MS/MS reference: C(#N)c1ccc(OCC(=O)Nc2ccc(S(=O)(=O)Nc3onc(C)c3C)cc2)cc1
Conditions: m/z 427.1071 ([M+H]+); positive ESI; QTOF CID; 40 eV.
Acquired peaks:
# high (over 30%)
133.0527
# mid (5 to 30%)
86.0598, 96.0444 [C5H6NO+], 105.0573 [C7H7N+], 112.0636 [C5H8N2O+], 113.0713 [C5H9N2O+], 120.0447 [C7H6NO+], 132.0448 [C8H6NO+], 223.0878 [C14H11N2O+], 239.0812, 251.0814 [C15H11N2O2+], 267.0771
